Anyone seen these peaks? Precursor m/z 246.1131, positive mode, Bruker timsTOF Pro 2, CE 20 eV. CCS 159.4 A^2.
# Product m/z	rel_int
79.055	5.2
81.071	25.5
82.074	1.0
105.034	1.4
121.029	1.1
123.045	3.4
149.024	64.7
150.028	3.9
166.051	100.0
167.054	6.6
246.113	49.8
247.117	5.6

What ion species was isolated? [M+H]+
Neutral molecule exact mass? 245.1052
Molecular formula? C14H15NO3
Which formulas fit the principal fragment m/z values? 166.051 C8H8NO3+; 149.024 C8H5O3+; 123.045 C7H7O2+; 81.071 C6H9+; 79.055 C6H7+
Elucidated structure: O=C(O)c1cccc(C(=O)NC2CC=CCC2)c1
Molecule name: 3-[(cyclohex-3-en-1-yl)carbamoyl]benzoic acid
